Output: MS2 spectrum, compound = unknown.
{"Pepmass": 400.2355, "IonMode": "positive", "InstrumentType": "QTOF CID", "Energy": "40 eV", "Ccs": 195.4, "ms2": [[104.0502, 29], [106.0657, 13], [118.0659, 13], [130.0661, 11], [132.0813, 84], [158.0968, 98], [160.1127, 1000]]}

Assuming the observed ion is [M+H]+, M is 400.2355 - 1.0073 = 399.2282 Da.
Searched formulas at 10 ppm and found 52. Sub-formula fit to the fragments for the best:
C21H29N5O3 +3.0 ppm, 100%
C19H26FN9 -3.2 ppm, 100%
C21H29F4N3 -3.9 ppm, 100%
Coverage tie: C21H29N5O3 and C19H26FN9. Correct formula C21H29N5O3, mass error +3.0 ppm, RDBE 10.
Given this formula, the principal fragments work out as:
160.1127 C11H14N+, loss of C10H16N4O3
158.0968 C11H12N+, loss of C10H18N4O3
132.0813 C9H10N+, loss of C12H20N4O3
Fragment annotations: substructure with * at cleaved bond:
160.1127 *C1CCCN(c2ccccc2)C1
158.0968 *C1CCCN(c2ccccc2)C1
Here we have ethyl 1-methyl-5-{2-[methyl(1-phenylpiperidin-3-yl)amino]acetamido}-1H-pyrazole-4-carboxylate, C21H29N5O3, whose SMILES is CCOC(=O)c1cnn(C)c1NC(=O)CN(C)C1CCCN(c2ccccc2)C1.
